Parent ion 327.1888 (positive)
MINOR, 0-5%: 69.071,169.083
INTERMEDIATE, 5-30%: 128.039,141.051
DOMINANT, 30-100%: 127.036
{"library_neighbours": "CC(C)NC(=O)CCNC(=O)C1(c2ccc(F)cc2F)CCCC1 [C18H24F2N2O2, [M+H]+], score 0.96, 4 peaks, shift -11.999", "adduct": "[M+H]+", "neutral_mass": "326.1806", "formula": "C17H24F2N2O2", "fragments": "127.036 C7H5F2+", "smiles": "CC(C)C(NC(=O)N1CC(C(C)(C)O)C1)c1ccc(F)cc1F", "instrument": "Bruker timsTOF Pro 2", "collision_energy": "40 eV", "ccs": "178.8"}
